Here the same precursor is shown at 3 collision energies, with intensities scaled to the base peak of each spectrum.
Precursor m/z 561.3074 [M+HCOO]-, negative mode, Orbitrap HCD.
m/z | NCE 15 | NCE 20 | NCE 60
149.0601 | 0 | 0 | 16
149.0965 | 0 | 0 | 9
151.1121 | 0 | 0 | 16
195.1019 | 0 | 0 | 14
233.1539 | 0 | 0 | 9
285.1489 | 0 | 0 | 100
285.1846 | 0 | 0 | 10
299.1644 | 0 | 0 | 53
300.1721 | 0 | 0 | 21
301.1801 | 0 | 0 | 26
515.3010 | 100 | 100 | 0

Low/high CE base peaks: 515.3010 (C30H43O7-) / 285.1489 (C18H21O3-).
FRAGMENTS	515.3010 C30H43O7-; 301.1801 C19H25O3-; 300.1721 C19H24O3-; 299.1644 C19H23O3-; 285.1489 C18H21O3-; 195.1019 C11H15O3-; 151.1121 C10H15O-; 149.0601 C9H9O2-
FORMULA	C30H44O7
SMILES	CC(CC(=O)CC(C)C1CC(O)C2(C)C3=C(C(=O)CC12C)C1(C)CCC(=O)C(C)(C)C1CC3O)C(=O)O
NAME	Ganoderic acid A
REPORTED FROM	Ganoderma lucidum, Ganoderma sinense
